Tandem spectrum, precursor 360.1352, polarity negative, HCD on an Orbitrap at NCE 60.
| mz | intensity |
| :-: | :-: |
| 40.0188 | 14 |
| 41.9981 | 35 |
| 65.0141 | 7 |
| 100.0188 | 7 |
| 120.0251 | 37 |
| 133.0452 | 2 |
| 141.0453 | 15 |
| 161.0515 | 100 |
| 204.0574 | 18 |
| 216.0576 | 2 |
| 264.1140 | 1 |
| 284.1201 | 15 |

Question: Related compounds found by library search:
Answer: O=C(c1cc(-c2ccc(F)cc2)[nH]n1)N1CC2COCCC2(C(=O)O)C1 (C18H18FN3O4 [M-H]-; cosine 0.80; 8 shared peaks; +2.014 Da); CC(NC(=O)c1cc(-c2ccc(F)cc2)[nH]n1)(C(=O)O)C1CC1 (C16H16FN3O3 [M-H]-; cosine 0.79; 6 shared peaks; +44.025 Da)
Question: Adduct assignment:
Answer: [M-H]-
Question: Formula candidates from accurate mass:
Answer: C18H23ClF3NO (+1.2 ppm), C16H28ClN3S2 (+3.2 ppm), C18H20FN3O4 (-3.6 ppm), C14H16FN9O2 (+3.8 ppm); 39 CHNOPSFCl formulas within 5 ppm
Question: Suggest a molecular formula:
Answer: C18H20FN3O4
Question: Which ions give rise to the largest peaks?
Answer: 284.1201 C16H15FN3O-; 204.0574 C10H7FN3O-; 161.0515 C9H6FN2-; 141.0453 C9H5N2-; 65.0141 C3HN2-; 41.9981 CNO-; 40.0188 C2H2N-
Question: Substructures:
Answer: carboxylic acid; amide; methoxy; benzene ring; piperidine; pyrazole; aryl fluoride
Question: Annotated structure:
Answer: COCC1(C(=O)O)CCN(C(=O)c2cc(-c3ccc(F)cc3)n[nH]2)CC1
